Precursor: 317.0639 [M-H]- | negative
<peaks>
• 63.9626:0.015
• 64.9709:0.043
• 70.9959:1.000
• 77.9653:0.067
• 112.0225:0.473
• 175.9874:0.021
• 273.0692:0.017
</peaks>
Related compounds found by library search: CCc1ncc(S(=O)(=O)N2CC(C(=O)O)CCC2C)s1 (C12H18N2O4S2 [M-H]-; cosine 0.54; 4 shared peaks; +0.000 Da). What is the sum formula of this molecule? C12H18N2O4S2. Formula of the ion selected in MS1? C12H17N2O4S2-. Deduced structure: CCC1C(C(=O)O)CCN1S(=O)(=O)c1sc(C)nc1C. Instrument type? Bruker timsTOF Pro 2. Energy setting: 60 eV. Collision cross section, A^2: 174.5.
